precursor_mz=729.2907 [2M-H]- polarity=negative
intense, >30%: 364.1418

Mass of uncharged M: 365.1488
Provide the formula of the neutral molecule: C19H19N5O3
Top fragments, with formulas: 364.1418 C19H18N5O3-
MS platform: Bruker timsTOF Pro 2
Energy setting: 20 eV
CCS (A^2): 256.3
